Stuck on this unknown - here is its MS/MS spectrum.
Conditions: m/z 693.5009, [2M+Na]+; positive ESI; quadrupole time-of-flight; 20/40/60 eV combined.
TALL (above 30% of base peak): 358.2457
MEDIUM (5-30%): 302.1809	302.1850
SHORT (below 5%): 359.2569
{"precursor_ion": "C38H66N6NaO4+", "formula": "C19H33N3O2", "groups": "amide, pyrazole", "smiles": "CC(C)(C)c1cc(NC(=O)COC2CCCCC2)n(C(C)(C)C)n1"}
